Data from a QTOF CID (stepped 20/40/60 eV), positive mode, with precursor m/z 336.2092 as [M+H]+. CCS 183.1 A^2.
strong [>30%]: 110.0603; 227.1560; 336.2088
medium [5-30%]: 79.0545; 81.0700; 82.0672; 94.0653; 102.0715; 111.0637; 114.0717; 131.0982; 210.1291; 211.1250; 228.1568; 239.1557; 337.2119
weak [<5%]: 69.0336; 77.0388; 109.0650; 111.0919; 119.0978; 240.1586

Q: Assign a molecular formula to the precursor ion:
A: C18H27FN3O2+
Q: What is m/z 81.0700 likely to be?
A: C6H9+
Q: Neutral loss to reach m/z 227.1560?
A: C6H7NO
Q: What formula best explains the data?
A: C18H26FN3O2
Q: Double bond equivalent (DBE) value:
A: 7
Q: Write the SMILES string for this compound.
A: O=C(NCC1CC(F)CN1Cc1nc(C)c(C)o1)C1CC1C1CC1
